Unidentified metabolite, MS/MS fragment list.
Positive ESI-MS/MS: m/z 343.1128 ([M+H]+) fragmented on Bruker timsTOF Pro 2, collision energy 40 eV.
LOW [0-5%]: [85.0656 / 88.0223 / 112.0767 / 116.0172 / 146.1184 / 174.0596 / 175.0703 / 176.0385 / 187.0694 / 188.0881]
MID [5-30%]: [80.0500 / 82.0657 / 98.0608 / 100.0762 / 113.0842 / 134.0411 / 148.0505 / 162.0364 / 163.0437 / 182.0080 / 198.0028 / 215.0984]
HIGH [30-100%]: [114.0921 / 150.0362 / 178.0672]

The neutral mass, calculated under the [M+H]+ assumption, is 343.1128 - 1.0073 = 342.1055 Da.
Accurate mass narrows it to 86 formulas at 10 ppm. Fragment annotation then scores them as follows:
C13H13F3N6O2 +0.9 ppm, 90%
C15H19FN2O4S +1.7 ppm, 97%
C16H12F2N6O +4.3 ppm, 89%
C15H19FN2O4S explains m/z 146.1184 as C7H16NO2+, a fragment for which C13H13F3N6O2 has no subformula.
Formula C15H19FN2O4S matches the most product ion signal (+1.7 ppm, 7 rings plus double bonds).
The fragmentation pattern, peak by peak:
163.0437 C6H11O3S+, loss of C9H9FN2O
134.0411 C8H5FN+, loss of C7H15NO4S
114.0921 C6H12NO+, loss of C9H8FNO3S
98.0608 C5H8NO+, loss of C10H12FNO3S
82.0657 C5H8N+, loss of C10H12FNO4S
Proposed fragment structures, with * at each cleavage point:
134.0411 *c1c[nH]c2cccc(F)c12
98.0608 *C1CC(OC)CN1*
Annotation: COCC1CC(OC)CN1S(=O)(=O)c1c[nH]c2cccc(F)c12, C15H19FN2O4S
